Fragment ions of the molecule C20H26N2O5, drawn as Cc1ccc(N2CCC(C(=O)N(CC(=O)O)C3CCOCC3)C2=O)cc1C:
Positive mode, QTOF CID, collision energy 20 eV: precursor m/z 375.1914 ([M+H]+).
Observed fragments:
abundant (>30%): [375.193 [C20H27N2O5+], 357.182 [C20H25N2O4+], 291.135 [C15H19N2O4+], 245.129 [C14H17N2O2+]]
less abundant (5-30%): [329.187 [C19H25N2O3+], 303.135 [C16H19N2O4+], 273.124 [C15H17N2O3+], 234.113, 216.103 [C13H14NO2+], 188.107 [C12H14NO+], 160.098 [C7H14NO3+], 114.092 [C6H12NO+]]
CCS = 193.5
